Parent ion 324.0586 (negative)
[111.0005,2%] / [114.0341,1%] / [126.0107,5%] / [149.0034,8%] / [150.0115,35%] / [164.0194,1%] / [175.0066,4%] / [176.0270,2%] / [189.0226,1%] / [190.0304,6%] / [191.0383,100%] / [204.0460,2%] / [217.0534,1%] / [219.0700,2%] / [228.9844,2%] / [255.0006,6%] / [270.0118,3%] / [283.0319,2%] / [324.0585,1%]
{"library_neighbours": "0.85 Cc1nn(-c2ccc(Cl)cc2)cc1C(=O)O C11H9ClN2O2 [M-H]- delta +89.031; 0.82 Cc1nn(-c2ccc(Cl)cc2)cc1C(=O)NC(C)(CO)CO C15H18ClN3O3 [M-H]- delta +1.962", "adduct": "[M-H]-", "neutral_mass": "325.0652", "formula": "C14H16ClN3O2S", "groups": "sulfonamide, benzene ring, pyrazole, aryl chloride", "smiles": "Cc1c(S(=O)(=O)NC2(C)CC2)cnn1-c1ccc(Cl)cc1", "instrument": "Bruker timsTOF Pro 2", "collision_energy": "40 eV", "ccs": "176.7"}
